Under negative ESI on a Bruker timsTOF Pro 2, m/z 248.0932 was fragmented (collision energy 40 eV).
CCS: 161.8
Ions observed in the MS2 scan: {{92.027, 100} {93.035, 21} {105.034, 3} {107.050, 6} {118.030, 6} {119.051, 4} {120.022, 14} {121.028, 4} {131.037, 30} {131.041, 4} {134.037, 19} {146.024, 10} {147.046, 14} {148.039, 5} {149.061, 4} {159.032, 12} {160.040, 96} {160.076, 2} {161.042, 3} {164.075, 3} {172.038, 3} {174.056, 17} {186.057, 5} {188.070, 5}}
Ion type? [M-H]-. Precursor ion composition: C13H14NO4-. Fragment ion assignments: 174.056 C10H8NO2-; 160.040 C9H6NO2-; 159.032 C9H5NO2-; 147.046 C9H7O2-; 134.037 C8H6O2-; 120.022 C7H4O2-; 93.035 C6H5O-; 92.027 C6H4O-. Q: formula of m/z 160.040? C9H6NO2-. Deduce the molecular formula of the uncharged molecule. C13H15NO4. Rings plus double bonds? 7. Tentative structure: COc1ccc(C(=O)N(CC(=O)O)C2CC2)cc1.
